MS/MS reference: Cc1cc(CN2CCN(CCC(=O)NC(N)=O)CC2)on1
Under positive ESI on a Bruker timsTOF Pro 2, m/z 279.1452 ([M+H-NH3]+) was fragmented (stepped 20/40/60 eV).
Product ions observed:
ABUNDANT, over 30%: 194.1298 [C10H16N3O+], 279.1461 [C13H19N4O3+]
LESS ABUNDANT, 5 to 30%: 70.0652 [C4H8N+], 96.0446 [C5H6NO+], 97.0761 [C5H9N2+], 98.0839 [C5H10N2+], 99.0556 [C4H7N2O+], 99.0918 [C5H11N2+], 111.0921 [C6H11N2+], 141.0663 [C6H9N2O2+], 151.0875 [C8H11N2O+], 196.1092 [C9H14N3O2+]
